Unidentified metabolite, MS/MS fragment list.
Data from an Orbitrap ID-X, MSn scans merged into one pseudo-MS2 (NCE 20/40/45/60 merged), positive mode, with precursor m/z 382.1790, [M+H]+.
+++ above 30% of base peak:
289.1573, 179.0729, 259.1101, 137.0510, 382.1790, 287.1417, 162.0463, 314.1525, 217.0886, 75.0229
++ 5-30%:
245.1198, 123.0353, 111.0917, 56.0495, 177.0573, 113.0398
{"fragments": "314.1525 C15H17FN7+; 289.1573 C14H18FN6+; 287.1417 C14H16FN6+; 259.1101 C12H12FN6+; 75.0229 C6H3+; 56.0495 C3H6N+", "formula": "C19H20FN7O", "groups": "aniline nitrogen; benzene ring; piperidine; furan; aryl fluoride", "smiles": "c1cc(F)ccc1Nc1nc(NN=Cc2ccco2)nc(N2CCCCC2)n1"}
